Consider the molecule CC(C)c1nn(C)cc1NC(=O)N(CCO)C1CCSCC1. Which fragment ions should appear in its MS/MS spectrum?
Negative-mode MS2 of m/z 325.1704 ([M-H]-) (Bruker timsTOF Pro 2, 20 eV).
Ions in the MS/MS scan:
mz = 96.0817 114.0922 138.1026 142.0691 160.0798 164.0824 225.1360 291.1830 307.1600 325.1711
Abund = 3 5 7 34 42 11 3 8 3 100
label = [C6H10N-] [C6H12NO-] [C7H12N3-] [C7H12NS-] [C7H14NOS-] [C8H10N3O-] [C10H17N4O2-] [C15H23N4O2-] [C15H23N4OS-] [C15H25N4O2S-]
